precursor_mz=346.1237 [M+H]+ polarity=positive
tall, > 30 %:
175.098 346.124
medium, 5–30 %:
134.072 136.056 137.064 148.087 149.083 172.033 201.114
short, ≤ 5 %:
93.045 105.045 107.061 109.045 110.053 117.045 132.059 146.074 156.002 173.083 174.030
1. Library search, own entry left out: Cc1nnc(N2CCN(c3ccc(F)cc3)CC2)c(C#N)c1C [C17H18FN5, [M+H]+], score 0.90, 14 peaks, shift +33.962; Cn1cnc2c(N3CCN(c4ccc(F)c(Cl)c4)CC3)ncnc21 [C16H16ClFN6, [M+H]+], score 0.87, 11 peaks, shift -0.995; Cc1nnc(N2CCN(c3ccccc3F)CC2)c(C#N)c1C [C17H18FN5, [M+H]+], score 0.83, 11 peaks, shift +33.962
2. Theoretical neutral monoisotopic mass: 345.1157
3. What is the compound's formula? C17H17ClFN5
4. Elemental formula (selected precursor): C17H18ClFN5+
5. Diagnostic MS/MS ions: 109.045 = fluorobenzyl
6. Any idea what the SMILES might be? Cc1nnc(N2CCN(c3ccc(F)cc3Cl)CC2)c(C#N)c1C
7. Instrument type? Bruker timsTOF Pro 2
8. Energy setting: 20/40/60 eV combined
9. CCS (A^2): 181.7
